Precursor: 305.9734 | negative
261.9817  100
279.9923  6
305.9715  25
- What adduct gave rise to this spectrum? [M-H]-
- Uncharged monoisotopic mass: 306.9803
- Which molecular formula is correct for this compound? C14H7Cl2NO3
- What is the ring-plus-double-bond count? 11
- SMILES: O=C(O)c1ccc2nc(-c3cc(Cl)cc(Cl)c3)oc2c1
- Which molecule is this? Tafamidis
- Instrument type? Orbitrap ID-X
- CE: NCE 20
